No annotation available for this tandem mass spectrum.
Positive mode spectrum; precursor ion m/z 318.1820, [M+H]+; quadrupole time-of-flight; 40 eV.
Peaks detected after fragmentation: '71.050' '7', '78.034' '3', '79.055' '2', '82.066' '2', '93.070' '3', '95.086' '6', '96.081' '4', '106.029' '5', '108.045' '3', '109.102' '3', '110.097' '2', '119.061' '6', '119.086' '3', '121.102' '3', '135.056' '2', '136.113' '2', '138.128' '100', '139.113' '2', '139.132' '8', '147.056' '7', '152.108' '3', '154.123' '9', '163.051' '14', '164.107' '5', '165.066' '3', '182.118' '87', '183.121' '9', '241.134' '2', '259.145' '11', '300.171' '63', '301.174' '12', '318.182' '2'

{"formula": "C17H23N3O3", "rdbe": "8", "smiles": "CNC(=O)c1ccc(C(=O)N2CCC(C3CCCO3)CC2)cn1"}
